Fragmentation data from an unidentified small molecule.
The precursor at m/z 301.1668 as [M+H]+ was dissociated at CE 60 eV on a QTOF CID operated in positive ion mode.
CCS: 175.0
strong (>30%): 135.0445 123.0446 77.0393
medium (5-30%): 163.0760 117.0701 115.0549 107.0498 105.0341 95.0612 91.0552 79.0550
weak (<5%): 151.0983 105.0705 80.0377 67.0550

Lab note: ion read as [M+H]+, so M = 301.1668 - 1.0073 = 300.1595 Da.
Elemental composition C16H20N4O2 (+3.0 ppm, RDBE 9), picked from 25 formulas within 10 ppm.
Going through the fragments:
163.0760 C10H11O2+, loss of C6H10N4
135.0445 C8H7O2+, loss of C8H14N4
123.0446 C7H7O2+, loss of C9H14N4
115.0549 C9H7+, loss of C7H14N4O2
107.0498 C7H7O+, loss of C9H14N4O; hydroxybenzyl
105.0341 C7H5O+, loss of C9H16N4O
91.0552 C7H7+, loss of C9H14N4O2; benzyl/tropylium
79.0550 C6H7+, loss of C10H14N4O2
77.0393 C6H5+, loss of C10H16N4O2; phenyl
Fragment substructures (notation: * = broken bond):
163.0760 *Cc1ccc2c(c1)OCCCO2
ID: CN(C)c1cc(NCc2ccc3c(c2)OCCCO3)ncn1  FORMULA: C16H20N4O2
